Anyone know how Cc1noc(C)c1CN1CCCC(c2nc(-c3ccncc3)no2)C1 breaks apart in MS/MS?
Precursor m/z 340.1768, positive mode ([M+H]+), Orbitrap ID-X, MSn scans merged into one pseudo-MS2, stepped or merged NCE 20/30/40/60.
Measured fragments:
42.0338  6%, 43.0178  29%, 52.0181  6%, 53.0260  9%, 68.0493  100%
79.0416  3%, 82.0650  3%, 84.0806  8%, 105.0446  5%, 110.0598  73%
121.0395  26%, 174.0661  4%, 231.1242  56%, 340.1759  13%
